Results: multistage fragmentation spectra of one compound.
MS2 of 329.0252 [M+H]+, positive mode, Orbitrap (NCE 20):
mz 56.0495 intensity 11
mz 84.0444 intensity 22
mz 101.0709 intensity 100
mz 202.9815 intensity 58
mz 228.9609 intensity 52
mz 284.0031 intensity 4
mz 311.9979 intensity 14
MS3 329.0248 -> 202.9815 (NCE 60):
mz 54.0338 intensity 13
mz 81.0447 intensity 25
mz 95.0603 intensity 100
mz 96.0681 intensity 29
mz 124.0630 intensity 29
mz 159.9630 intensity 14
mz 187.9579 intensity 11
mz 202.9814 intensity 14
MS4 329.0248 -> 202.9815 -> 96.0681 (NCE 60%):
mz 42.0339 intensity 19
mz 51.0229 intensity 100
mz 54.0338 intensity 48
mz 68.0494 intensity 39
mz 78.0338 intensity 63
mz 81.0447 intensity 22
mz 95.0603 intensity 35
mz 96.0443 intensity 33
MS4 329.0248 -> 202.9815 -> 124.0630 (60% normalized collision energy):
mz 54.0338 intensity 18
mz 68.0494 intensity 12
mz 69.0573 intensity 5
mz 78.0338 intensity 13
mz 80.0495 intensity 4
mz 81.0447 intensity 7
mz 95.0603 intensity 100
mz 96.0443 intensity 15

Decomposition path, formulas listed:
C11H14BrN4O3+ -(C5H6N2O2)-> C6H8BrN2O+ -(CBrO)-> C5H8N2+
C11H14BrN4O3+ -(C5H6N2O2)-> C6H8BrN2O+ -(Br)-> C6H8N2O+
Chemical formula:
C11H13BrN4O3
Output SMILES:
N(C(=O)NC1(C(N)=O)CC1)c1cc(Br)cn(C)c1=O
